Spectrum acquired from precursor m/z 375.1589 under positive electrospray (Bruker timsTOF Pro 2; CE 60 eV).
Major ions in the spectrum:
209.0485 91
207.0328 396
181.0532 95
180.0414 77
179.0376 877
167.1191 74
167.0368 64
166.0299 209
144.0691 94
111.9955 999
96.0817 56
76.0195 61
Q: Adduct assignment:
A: [M+H]+
Q: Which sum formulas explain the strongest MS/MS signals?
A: 209.0485 C10H10ClN2O+, 207.0328 C10H8ClN2O+, 181.0532 C9H10ClN2+, 179.0376 C9H8ClN2+, 144.0691 C9H8N2+
Q: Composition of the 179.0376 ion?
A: C9H8ClN2+
Q: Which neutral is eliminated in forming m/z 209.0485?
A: C9H14N2O
Q: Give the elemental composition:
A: C19H23ClN4O2
Q: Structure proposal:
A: CCc1nc2ccc(Cl)cn2c1C(=O)N1CCC2(CCN(C)C2=O)CC1
Q: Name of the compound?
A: 8-{6-chloro-2-ethylimidazo[1,2-a]pyridine-3-carbonyl}-2-methyl-2,8-diazaspiro[4.5]decan-1-one
